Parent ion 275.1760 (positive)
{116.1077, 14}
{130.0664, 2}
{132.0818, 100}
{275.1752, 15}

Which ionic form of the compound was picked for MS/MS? [M+H]+
Possible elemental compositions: C9H22N8S (-0.3 ppm), C16H22N2O2 (+2.2 ppm), C14H27O3P (-3.9 ppm), C15H27ClO2 (-4.5 ppm), C11H23ClN6 (+5.3 ppm); 8 CHNOPSFCl formulas within 10 ppm
Give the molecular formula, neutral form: C16H22N2O2
Which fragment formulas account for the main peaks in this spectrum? 132.0818 C9H10N+, 116.1077 C6H14NO+
Functional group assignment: amide, secondary amine, benzene ring
Exam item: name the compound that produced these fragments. N-methyl-N-(oxan-4-yl)-1,2,3,4-tetrahydroisoquinoline-3-carboxamide
Any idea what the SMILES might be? CN(C(=O)C1Cc2ccccc2CN1)C1CCOCC1
MS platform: Bruker timsTOF Pro 2
Energy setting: 20 eV
Collision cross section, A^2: 167.9
